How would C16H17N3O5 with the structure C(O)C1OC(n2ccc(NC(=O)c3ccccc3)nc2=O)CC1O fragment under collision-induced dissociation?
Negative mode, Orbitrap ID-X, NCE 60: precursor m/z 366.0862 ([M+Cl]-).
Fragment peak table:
41.998 100 CNO-
66.034 16
91.030 33 C5H3N2-
145.040 8
171.055 40
197.071 85
214.061 39
287.103 32 C15H15N2O4-
